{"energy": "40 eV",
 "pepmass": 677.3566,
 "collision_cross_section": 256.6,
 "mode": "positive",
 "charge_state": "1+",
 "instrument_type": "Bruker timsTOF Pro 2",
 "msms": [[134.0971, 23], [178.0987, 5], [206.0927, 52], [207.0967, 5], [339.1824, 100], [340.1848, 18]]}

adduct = [2M+H]+
neutral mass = 338.1743
formula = C19H22N4O2
fragments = 339.1824 C19H23N4O2+; 206.0927 C10H12N3O2+; 134.0971 C9H12N+
groups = amide; lactam; benzene ring; pyrazole
smiles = c1(CC)ccccc1N1CC(C(=O)N2CCCc3n[nH]cc32)CC1=O
